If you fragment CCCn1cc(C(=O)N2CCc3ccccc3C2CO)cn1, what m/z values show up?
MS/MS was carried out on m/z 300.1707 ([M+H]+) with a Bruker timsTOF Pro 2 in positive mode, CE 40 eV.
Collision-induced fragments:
95.0242 100 C4H3N2O+ | 117.0694 3 C9H9+ | 129.0703 7 C10H9+ | 137.0715 84 C7H9N2O+ | 146.0971 6 C10H12N+
